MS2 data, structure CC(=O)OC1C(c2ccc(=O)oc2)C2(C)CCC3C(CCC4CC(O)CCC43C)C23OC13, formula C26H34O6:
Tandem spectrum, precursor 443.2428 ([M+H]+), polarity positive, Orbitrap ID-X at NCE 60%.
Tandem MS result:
strong (>30%): 145.1011 [C11H13+] 119.0853 [C9H11+] 109.0282 [C6H5O2+] 107.0853 [C8H11+] 105.0697 [C8H9+] 95.0853 [C7H11+] 95.0489 [C6H7O+] 93.0697 [C7H9+] 91.0539 [C7H7+] 81.0696 [C6H9+] 79.0539 [C6H7+] 67.0540 [C5H7+]
